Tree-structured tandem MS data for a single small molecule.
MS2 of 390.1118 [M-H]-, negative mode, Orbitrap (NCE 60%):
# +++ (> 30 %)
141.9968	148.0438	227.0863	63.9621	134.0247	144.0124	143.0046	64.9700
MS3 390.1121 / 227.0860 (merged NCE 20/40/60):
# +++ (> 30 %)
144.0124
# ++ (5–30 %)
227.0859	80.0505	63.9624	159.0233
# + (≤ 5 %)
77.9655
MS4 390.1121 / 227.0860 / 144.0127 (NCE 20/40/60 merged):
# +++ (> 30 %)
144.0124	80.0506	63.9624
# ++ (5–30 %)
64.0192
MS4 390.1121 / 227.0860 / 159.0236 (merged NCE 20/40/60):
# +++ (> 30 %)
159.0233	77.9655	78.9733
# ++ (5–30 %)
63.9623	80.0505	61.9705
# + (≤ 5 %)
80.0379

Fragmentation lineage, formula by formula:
C18H20N3O5S-, minus C8H5NO3 gives C10H15N2O2S-, minus C5H9N gives C5H6NO2S-
C18H20N3O5S-, minus C8H5NO3 gives C10H15N2O2S-, minus C5H8 gives C5H7N2O2S-
1. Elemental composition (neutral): C18H21N3O5S
2. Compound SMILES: Cn1cc(S(=O)(=O)N2CCCCC2)cc1C(=O)Nc1ccc2c(c1)OCO2
